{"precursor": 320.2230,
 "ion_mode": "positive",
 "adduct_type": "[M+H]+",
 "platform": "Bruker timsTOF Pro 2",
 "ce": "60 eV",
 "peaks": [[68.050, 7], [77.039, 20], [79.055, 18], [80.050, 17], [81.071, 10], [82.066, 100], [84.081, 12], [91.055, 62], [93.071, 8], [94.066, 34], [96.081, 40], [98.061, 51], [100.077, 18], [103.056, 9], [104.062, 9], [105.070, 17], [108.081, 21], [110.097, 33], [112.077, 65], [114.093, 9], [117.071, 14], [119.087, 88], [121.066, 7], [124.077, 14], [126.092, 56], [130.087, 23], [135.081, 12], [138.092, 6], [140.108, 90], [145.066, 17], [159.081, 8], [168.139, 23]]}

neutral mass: 319.2147
precursor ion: C19H30NO3+
fragments: 140.108 C8H14NO+; 126.092 C7H12NO+; 119.087 C9H11+; 112.077 C6H10NO+; 98.061 C5H8NO+; 96.081 C6H10N+; 91.055 C7H7+; 82.066 C5H8N+
formula: C19H29NO3
rdbe: 6
groups: alcohol; tertiary amine; benzene ring; morpholine
name: 1-{5-oxa-8-azaspiro[3.5]nonan-8-yl}-3-(2,3,6-trimethylphenoxy)propan-2-ol
smiles: Cc1ccc(C)c(OCC(O)CN2CCOC3(CCC3)C2)c1C
